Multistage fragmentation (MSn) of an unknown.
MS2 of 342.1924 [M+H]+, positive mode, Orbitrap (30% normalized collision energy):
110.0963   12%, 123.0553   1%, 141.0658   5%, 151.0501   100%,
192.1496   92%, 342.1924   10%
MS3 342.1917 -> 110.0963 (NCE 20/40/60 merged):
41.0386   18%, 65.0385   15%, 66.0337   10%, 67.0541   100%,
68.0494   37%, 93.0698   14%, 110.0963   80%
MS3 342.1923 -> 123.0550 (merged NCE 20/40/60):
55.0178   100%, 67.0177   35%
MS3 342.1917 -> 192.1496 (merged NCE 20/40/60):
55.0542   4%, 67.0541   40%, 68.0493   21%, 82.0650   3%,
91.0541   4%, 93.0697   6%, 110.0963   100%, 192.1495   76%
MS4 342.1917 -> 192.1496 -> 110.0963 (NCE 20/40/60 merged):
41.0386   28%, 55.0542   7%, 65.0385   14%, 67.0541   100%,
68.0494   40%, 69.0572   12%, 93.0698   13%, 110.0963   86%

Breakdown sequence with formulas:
C18H24N5O2+ -(C11H12N4O2)-> C7H12N+
C18H24N5O2+ -(C12H17N3O)-> C6H7N2O+
C18H24N5O2+ -(C7H6N2O2)-> C11H18N3+ -(C4H6N2)-> C7H12N+
Formula: C18H23N5O2
Smiles: Cc1cnn(C2CC3CCC(C2)N3C(=O)Cn2cnc(C)cc2=O)c1
